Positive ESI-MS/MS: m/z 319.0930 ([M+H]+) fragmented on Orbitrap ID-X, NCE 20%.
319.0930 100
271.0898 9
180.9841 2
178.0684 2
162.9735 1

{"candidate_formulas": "C16H18N2OS2 (-1.0 ppm), C9H15F4N4O2P (-3.6 ppm), C12H18ClF3O4 (+3.6 ppm); 36 CHNOPSFCl formulas within 5 ppm", "formula": "C16H18N2OS2", "neutral_losses": "CH4S (methanethiol) to 271.0898", "smiles": "CSc1nc2c(c(=O)n1-c1cc(C)cc(C)c1)SC(C)C2"}
